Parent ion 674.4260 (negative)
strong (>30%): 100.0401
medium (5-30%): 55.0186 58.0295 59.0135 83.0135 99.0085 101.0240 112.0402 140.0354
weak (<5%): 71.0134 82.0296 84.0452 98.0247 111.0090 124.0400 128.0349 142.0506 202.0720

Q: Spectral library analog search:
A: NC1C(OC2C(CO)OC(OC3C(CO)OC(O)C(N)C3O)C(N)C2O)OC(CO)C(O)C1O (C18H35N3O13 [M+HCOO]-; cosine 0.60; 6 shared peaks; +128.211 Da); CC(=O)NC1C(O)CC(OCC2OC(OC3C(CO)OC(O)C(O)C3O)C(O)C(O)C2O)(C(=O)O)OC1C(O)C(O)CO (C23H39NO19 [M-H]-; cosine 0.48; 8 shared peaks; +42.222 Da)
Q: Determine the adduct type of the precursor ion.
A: [M-H]-
Q: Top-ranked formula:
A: C38H61NO9
Q: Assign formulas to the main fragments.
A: 140.0354 C6H6NO3-; 112.0402 C5H6NO2-; 100.0401 C4H6NO2-; 83.0135 C4H3O2-; 59.0135 C2H3O2-
Q: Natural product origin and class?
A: Terpenoids; Triterpenoids
Q: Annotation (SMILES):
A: CC(=O)NC1C(OC2CCC3(C)C(CCC4(C)C3CC=C3C5CC(C)(C)CCC5(C(=O)O)C(O)CC34C)C2(C)C)OC(CO)C(O)C1O
Q: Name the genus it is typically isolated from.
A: Tetrapleura
Q: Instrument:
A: Orbitrap ID-X
Q: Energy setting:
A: NCE 60
